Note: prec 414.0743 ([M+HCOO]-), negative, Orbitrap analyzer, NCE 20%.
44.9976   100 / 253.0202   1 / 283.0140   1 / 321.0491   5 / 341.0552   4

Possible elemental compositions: C16H14F3N3O2S (+0.6 ppm), C10H14ClF2N7O4 (-0.8 ppm), C21H17ClFNS (+1.8 ppm), C10H19N5O6S2 (-4.3 ppm), C17H17ClFNO5 (-5.0 ppm); 70 CHNOPSFCl formulas within 5 ppm
Neutral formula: C16H14F3N3O2S
Deduced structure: CCCNC(=O)CSc1nc(-c2ccco2)cc(C(F)(F)F)c1C#N
